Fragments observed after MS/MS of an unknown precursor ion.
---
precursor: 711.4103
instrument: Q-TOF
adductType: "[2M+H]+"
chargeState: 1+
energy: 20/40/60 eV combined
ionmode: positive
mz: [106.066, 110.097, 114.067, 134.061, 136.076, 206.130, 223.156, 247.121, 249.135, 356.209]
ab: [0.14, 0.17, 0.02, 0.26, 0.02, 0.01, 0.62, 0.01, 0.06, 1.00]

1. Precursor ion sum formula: C38H51N10O4+
2. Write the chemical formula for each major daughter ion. 356.209 C19H26N5O2+, 249.135 C12H17N4O2+, 223.156 C11H19N4O+, 134.061 C8H8NO+, 110.097 C7H12N+, 106.066 C7H8N+
3. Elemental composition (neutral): C19H25N5O2
4. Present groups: amide; pyrrolidine
5. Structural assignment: CCn1c(C2C(C3CC3)CCN2C(=O)c2[nH]ccc2C2CC2)n[nH]c1=O
